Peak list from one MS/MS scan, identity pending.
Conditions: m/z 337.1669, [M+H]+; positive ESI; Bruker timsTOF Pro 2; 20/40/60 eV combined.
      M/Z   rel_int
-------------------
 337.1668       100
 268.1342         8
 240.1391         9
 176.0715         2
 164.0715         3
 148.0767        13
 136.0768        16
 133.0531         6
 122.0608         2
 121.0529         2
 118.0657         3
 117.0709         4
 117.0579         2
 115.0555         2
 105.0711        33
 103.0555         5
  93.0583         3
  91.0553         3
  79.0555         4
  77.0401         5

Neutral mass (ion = [M+H]+): 337.1669 - 1.0073 = 336.1596 Da.
Accurate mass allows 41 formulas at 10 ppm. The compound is C19H20N4O2 (+3.0 ppm, 12 rings plus double bonds).
Sub-formulas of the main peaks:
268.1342 C17H18NO2+, loss of C2H3N3
240.1391 C16H18NO+, loss of C3H3N3O
148.0767 C9H10NO+, loss of C10H11N3O
136.0768 C8H10NO+, loss of C11H11N3O
133.0531 C6H5N4+, loss of C13H16O2
105.0711 C8H9+, loss of C11H12N4O2
103.0555 C8H7+, loss of C11H14N4O2
Substructure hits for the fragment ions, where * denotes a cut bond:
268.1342 *CC(=O)N(CCc1ccccc1)c1ccc(OC)cc1
240.1391 *CC(=O)N(CCc1ccccc1)c1ccc(*)cc1
136.0768 *CN(*)c1ccc(OC)cc1
105.0711 *CCc1ccccc1
Record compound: N-(4-methoxyphenyl)-N-(2-phenylethyl)-2-(1H-1,2,4-triazol-1-yl)acetamide [C19H20N4O2] COc1ccc(N(CCc2ccccc2)C(=O)Cn2cncn2)cc1
